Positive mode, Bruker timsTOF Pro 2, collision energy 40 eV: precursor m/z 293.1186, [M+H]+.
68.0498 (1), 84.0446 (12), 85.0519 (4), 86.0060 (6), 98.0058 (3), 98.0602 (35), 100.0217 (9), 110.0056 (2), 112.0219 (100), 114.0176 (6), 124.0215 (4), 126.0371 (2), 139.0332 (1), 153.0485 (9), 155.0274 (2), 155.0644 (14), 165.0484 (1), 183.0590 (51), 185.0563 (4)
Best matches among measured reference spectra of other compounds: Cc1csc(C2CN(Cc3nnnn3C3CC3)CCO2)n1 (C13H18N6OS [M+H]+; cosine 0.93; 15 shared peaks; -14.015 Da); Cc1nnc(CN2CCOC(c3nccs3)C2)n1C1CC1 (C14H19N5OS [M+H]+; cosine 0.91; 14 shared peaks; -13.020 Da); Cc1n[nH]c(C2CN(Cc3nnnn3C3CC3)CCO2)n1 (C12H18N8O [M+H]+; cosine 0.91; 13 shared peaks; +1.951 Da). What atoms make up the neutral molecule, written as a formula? C12H16N6OS. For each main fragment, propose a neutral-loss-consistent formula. 183.0590 C8H11N2OS+; 155.0644 C7H11N2S+; 153.0485 C7H9N2S+; 112.0219 C5H6NS+; 100.0217 C4H6NS+; 98.0602 C5H8NO+; 86.0060 C3H4NS+; 84.0446 C4H6NO+. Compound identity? 4-[(1-cyclopropyl-1H-1,2,3,4-tetrazol-5-yl)methyl]-2-(1,3-thiazol-2-yl)morpholine. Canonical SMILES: c1csc(C2CN(Cc3nnnn3C3CC3)CCO2)n1.
